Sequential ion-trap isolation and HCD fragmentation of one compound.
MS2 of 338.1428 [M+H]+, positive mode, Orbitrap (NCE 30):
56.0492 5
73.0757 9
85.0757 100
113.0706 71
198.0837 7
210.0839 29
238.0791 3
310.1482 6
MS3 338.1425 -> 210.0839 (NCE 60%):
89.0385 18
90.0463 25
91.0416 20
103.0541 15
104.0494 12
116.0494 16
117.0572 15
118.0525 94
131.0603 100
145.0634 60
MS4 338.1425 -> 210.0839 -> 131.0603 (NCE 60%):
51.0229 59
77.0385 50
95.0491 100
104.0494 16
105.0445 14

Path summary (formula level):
C15H18F2N5O2+ -(C5H8N2O2)-> C10H10F2N3+ -(C2H3F2N)-> C8H7N2+
FORMULA	C15H17F2N5O2
SMILES	O=C1CN(CC(=O)Nc2nn(CC(F)F)c3ccccc23)CCN1
